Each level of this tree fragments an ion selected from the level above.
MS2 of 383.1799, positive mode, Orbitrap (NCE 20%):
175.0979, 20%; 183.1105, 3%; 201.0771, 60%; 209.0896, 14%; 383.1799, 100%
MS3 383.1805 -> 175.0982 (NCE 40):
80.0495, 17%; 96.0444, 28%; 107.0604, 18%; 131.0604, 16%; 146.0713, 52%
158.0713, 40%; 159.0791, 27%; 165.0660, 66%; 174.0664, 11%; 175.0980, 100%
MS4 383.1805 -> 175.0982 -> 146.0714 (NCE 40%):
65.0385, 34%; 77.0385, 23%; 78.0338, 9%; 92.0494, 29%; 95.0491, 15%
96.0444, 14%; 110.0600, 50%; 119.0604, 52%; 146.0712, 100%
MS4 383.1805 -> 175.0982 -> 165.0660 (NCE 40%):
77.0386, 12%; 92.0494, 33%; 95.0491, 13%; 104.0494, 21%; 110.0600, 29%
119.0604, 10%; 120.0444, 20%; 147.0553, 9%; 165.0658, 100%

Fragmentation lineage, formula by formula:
C17H22F3N6O+ -(C8H11F3N2O)-> C9H11N4+ -(CH3N)-> C8H8N3+
Q: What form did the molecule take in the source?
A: [M+H]+
Q: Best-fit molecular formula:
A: C17H21F3N6O
Q: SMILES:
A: O=C(NCc1ccnc(-n2ccnc2)c1)NCC1CCN(CC(F)(F)F)C1
